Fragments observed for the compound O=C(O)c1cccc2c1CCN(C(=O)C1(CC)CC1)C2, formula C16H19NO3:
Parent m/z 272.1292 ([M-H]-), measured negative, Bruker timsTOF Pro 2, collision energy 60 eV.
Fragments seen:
91.055=0.09
103.055=0.11
107.051=0.04
115.054=0.62
130.065=1.00
131.050=0.35
133.066=0.99
157.052=0.42
171.069=0.17
Collision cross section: 241.1
